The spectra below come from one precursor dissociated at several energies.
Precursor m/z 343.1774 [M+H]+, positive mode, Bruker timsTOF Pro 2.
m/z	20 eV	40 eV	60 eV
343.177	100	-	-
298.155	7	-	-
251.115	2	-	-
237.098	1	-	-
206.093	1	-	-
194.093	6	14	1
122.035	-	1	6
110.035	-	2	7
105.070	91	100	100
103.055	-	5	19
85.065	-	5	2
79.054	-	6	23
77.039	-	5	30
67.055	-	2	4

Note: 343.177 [C18H23N4O3+] is the top peak at low CE, replaced by 105.070 [C8H9+] once the energy is high.
formula: C18H22N4O3
smiles: Cc1ccccc1CNC(=O)C(=O)Nc1cnn(CC2CCCO2)c1
name: N'-[(2-methylphenyl)methyl]-N-{1-[(oxolan-2-yl)methyl]-1H-pyrazol-4-yl}ethanediamide
